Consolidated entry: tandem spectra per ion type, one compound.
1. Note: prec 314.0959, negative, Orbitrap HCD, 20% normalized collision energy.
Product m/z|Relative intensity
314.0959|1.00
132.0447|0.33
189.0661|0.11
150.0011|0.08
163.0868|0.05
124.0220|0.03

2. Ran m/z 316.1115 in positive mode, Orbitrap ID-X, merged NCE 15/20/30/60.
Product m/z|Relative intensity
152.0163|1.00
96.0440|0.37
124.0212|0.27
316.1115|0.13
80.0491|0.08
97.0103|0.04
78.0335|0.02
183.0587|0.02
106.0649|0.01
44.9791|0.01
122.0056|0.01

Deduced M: 315.1032 from 314.0959 as [M-H]-, 315.1042 from 316.1115 as [M+H]+.
{"formula": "C16H17N3O2S", "fragments": "from the [M+H]+ precursor, 152.0163 C7H6NOS+, 124.0212 C6H6NS+, 80.0491 C5H6N+", "smiles": "CNC(=O)Cc1ccc(NC(=O)c2cccnc2SC)cc1"}
